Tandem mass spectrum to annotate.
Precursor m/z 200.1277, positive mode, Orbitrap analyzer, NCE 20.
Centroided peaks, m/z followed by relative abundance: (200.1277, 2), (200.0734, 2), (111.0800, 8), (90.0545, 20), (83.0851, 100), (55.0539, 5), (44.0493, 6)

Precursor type [M+H]+; M(neutral) = 200.1277 - 1.0073 = 199.1204 Da.
Note: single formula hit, C10H17NO3, err -2.1 ppm, RDBE 3 (window 5 ppm).
Taking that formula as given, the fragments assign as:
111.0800 C7H11O+, loss of C3H7NO2
90.0545 C3H8NO2+, loss of C7H10O
83.0851 C6H11+, loss of C4H7NO3
55.0539 C4H7+, loss of C6H11NO3
44.0493 C2H6N+, loss of C8H12O3
Fragment-to-structure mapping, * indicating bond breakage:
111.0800 *C(=O)C1CCCCC1
90.0545 *NC(C)C(=O)O
83.0851 *C1CCCCC1
Taken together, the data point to (2S)-2-(cyclohexylformamido)propanoic acid (C10H17NO3; CC(NC(=O)C1CCCCC1)C(=O)O).
Exact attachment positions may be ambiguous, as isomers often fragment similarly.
